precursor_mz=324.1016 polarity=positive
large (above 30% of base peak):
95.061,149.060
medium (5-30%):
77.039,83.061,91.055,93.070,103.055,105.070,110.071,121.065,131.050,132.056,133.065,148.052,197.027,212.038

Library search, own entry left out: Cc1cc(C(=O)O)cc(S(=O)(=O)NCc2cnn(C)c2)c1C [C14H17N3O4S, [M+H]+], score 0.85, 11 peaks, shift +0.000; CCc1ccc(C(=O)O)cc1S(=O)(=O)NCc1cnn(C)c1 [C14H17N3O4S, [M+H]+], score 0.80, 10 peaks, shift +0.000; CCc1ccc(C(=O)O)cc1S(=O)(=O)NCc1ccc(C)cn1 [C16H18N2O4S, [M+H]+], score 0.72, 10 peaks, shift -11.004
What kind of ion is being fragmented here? [M+H]+
Which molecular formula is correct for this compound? C14H17N3O4S
Anyone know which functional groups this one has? carboxylic acid, sulfonamide, benzene ring, pyrazole
Suggested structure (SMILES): n1(C)cc(CNS(=O)(=O)c2ccc(CC)c(C(=O)O)c2)cn1
Instrument: Bruker timsTOF Pro 2
Energy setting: 40 eV
Collision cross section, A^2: 167.3
